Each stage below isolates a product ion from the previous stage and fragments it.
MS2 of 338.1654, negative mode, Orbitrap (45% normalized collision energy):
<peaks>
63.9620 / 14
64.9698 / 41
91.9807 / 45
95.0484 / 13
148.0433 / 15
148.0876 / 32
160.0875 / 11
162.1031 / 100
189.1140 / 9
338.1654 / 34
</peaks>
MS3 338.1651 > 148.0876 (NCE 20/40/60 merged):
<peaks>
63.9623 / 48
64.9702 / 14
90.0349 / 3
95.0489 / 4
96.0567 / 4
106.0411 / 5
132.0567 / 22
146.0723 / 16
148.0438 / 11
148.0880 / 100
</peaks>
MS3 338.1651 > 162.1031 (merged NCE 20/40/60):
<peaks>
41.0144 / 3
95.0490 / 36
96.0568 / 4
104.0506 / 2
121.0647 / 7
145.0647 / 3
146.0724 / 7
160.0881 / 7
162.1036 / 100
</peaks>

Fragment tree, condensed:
C15H24N5O2S- -(C7H14N2O2S)-> C8H10N3-
C15H24N5O2S- -(C6H12N2O2S)-> C9H12N3-
Ionized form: [M-H]-. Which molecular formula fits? C15H25N5O2S. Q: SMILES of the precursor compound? Cc1nc(C2CN(S(=O)(=O)N3CCCCC3)CC2C2CC2)n[nH]1.
